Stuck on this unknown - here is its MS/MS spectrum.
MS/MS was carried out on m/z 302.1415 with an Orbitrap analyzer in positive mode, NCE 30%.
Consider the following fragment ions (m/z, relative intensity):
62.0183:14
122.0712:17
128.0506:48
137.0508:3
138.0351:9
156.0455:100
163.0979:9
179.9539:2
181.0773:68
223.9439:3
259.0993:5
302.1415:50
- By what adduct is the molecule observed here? [M+H]+
- Elemental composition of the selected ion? C15H17FN5O+
- What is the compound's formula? C15H16FN5O
- Molecular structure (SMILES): Cc1cc(F)cnc1C(=O)N1CCN(c2ncccn2)CC1
